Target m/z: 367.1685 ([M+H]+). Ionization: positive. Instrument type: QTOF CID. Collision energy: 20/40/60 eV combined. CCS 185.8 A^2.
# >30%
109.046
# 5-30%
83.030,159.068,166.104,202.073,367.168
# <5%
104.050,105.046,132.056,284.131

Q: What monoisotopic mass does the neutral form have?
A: 366.1604
Q: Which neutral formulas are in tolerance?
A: C19H19FN6O (+2.1 ppm), C11H26F3N4O4P (-8.6 ppm), C21H22N2O4 (+8.9 ppm); 75 CHNOPSFCl formulas within 10 ppm
Q: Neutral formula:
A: C19H19FN6O
Q: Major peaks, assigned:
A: 202.073 C9H8N5O+; 166.104 C10H13FN+; 109.046 C7H6F+
Q: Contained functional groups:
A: urea, benzene ring, pyridine, aryl fluoride
Q: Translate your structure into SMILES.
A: O=C(NCc1cccnc1-n1cncn1)N(Cc1ccc(F)cc1)C1CC1
